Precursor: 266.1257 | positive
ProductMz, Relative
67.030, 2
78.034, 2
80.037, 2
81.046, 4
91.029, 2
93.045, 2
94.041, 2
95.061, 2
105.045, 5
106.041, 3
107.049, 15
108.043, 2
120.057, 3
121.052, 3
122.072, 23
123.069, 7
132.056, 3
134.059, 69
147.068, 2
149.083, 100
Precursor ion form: [M+H]+. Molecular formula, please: C11H15N5O3. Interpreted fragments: 149.083 C7H9N4+; 121.052 C5H5N4+; 106.041 C5H4N3+. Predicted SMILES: CCc1nn(C)c2[nH]nc(NC(=O)C(C)C(=O)O)c12. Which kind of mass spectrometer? Bruker timsTOF Pro 2. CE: 60 eV.
